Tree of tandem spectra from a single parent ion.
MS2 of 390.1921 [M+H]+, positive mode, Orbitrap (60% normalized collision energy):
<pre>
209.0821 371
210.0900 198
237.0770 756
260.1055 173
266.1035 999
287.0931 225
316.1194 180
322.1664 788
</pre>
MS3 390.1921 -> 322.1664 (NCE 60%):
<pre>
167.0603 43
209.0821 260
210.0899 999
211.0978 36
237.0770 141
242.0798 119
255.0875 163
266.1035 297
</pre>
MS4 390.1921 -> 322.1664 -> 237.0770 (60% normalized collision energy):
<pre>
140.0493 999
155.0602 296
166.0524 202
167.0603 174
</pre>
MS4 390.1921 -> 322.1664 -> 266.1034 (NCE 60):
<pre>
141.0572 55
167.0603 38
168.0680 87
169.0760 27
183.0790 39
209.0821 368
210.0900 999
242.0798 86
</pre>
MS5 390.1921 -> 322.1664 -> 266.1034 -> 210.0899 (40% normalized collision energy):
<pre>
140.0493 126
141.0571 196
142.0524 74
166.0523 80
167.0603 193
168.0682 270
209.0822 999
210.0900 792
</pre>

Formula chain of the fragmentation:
C22H24N5O2+ -(C4H4O)-> C18H20N5O+ -(C5H11N)-> C13H9N4O+
C22H24N5O2+ -(C4H4O)-> C18H20N5O+ -(C4H8)-> C14H12N5O+ -(C2H2NO)-> C12H10N4+
Q: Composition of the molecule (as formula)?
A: C22H23N5O2
Q: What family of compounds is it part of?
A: Pyridines and derivatives / Phenylpyridines
Q: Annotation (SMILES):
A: CC1(C)CN(C(=O)c2ccc(-c3cccc4nc(NC(=O)C5CC5)nn34)cc2)C1
Q: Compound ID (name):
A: Solcitinib
